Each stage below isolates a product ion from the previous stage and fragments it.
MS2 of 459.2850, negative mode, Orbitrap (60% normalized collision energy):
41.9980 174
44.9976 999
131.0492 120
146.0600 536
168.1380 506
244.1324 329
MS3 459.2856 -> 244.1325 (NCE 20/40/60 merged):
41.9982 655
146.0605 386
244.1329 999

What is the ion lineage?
C26H39N2O5- -(C11H21NO3)-> C15H18NO2-
- What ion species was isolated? [M+HCOO]-
- Write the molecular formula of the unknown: C25H38N2O3
- Structure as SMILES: CC(C)C1CCC(C(=O)NC(Cc2ccccc2)C(=O)NCC2CCOCC2)CC1
